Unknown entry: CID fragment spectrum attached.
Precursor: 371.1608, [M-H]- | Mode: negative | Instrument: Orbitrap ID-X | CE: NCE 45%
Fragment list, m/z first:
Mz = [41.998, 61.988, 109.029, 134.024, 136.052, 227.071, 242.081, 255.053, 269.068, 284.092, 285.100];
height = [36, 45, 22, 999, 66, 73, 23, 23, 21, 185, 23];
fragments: 284.092 C16H14NO4-, 136.052 C8H8O2-, 134.024 C7H4NO2-
diagnostic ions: 41.998 = cyanate
formula: C20H24N2O5
groups: amide; methoxy; benzene ring
smiles: O(CC(=O)N(C)C)c1cccc(NC(=O)c2cc(OC)c(C)c(OC)c2)c1
